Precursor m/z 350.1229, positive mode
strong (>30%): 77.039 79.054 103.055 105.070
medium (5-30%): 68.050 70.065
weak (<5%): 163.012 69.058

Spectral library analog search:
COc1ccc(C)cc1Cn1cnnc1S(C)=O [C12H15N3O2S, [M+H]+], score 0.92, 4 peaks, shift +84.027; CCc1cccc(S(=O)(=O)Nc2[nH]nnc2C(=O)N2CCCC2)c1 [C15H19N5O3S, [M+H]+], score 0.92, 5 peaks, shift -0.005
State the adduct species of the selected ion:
[M+H]+
Molecular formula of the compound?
C18H20FNO3S
The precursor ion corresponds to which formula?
C18H21FNO3S+
Fragment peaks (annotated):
105.070 C8H9+; 103.055 C8H7+; 79.054 C6H7+; 77.039 C6H5+; 70.065 C4H8N+; 68.050 C4H6N+
What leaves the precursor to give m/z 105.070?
C10H12FNO3S
Diagnostic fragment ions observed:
77.039 = phenyl; 70.065 = pyrrolinium (proline/pyrrolidine immonium)
Any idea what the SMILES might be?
CCc1cccc(S(=O)(=O)N2CCC(Oc3ccccc3F)C2)c1
Instrument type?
Bruker timsTOF Pro 2
Energy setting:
60 eV
CCS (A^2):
174.7
